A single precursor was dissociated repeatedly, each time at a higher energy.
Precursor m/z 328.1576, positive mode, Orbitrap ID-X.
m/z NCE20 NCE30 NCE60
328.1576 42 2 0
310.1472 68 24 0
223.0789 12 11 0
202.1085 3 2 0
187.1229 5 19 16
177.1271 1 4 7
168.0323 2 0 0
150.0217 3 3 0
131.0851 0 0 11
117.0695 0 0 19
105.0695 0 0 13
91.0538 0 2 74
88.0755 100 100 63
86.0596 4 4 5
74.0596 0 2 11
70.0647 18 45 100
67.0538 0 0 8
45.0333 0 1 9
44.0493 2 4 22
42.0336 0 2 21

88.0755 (C4H10NO+) dominates at low energy and 70.0647 (C4H8N+) at high energy.
{"adduct": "[M+H]+", "formula": "C16H25NO4S", "name": "bis(2-hydroxyethyl)[(4-cyclohexylphenyl)sulfonyl]amine", "smiles": "O=S(=O)(c1ccc(C2CCCCC2)cc1)N(CCO)CCO"}
